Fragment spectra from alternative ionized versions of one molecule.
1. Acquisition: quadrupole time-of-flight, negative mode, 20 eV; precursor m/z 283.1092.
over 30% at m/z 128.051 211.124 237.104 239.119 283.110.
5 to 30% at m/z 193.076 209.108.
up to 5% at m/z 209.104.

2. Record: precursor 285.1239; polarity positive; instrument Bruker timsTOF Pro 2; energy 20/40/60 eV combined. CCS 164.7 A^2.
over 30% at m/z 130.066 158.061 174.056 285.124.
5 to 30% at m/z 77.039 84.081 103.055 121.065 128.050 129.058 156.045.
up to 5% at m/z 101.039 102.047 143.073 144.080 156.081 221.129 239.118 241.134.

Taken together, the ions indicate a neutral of 284.1165 from 283.1092 as [M-H]-; 284.1166 from 285.1239 as [M+H]+.
Which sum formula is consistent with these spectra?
C16H16N2O3
Annotate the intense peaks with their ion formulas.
from the [M-H]- precursor, 239.119 C15H15N2O-; 237.104 C15H13N2O-; 211.124 C14H15N2-; 209.108 C14H13N2-; 128.051 C9H6N-
Inferred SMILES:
C(=O)(O)C1CCCCN1C(=O)c1cccc2ccncc12
